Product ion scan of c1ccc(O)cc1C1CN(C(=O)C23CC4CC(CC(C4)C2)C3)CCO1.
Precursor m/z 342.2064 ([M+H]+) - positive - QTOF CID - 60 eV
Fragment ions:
strong, >30%: m/z 135.1173 [C10H15+]; 93.0702 [C7H9+]
medium, 5-30%: m/z 107.0858 [C8H11+]; 91.0548 [C7H7+]; 81.0699 [C6H9+]; 79.0544 [C6H7+]; 77.0386 [C6H5+]
weak, <5%: m/z 67.0545 [C5H7+]
